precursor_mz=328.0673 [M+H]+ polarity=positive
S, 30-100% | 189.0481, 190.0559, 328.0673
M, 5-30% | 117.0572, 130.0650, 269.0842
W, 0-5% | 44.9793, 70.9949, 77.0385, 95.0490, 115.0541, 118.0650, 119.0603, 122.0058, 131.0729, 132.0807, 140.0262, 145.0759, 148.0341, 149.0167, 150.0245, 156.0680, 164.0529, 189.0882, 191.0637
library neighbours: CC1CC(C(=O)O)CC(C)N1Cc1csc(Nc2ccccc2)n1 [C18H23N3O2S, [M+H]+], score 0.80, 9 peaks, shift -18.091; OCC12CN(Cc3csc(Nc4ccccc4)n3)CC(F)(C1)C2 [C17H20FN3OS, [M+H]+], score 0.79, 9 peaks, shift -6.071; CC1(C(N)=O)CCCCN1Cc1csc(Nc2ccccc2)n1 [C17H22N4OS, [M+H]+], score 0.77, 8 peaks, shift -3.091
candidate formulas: C17H14ClN3S (+1.0 ppm), C10H13F3N3O4P (+1.4 ppm), C15H10FN5OS (+3.1 ppm), C16H19Cl2NS (-4.6 ppm); 41 CHNOPSFCl formulas within 5 ppm
formula: C17H14ClN3S
fragments: 191.0637 C10H11N2S+; 190.0559 C10H10N2S+; 189.0481 C10H9N2S+
groups: benzene ring; thiazole; aryl chloride
smiles: Cc1csc(=NN=Cc2ccccc2Cl)n1-c1ccccc1
instrument: Orbitrap ID-X, MSn scans merged into one pseudo-MS2
collision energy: merged NCE 20/30/40/60
